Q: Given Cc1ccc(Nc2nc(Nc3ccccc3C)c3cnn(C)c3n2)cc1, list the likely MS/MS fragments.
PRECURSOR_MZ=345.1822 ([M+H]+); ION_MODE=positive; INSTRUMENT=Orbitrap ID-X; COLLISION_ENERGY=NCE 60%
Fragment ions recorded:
91.054|1.00
92.062|0.22
97.064|0.41
106.065|0.43
108.081|0.37
116.050|0.81
118.065|0.24
155.061|0.26
194.097|0.42
196.087|0.23
211.098|0.28
212.106|0.43
213.114|0.99
238.109|0.73
328.156|0.34
345.183|0.45
